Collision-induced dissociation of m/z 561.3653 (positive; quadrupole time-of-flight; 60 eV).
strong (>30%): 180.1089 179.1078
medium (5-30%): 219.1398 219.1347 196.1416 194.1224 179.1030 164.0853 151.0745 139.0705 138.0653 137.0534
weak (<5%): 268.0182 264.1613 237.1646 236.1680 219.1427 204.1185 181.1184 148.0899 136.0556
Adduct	[2M+H]+
Formula	C15H24N2O3
Fragments	219.1398 C14H19O2+, 179.1078 C11H15O2+, 151.0745 C9H11O2+
Rdbe	5
Smiles	c1cc(OC)c(OC)cc1CC(C)NC(=O)C(C)(C)N
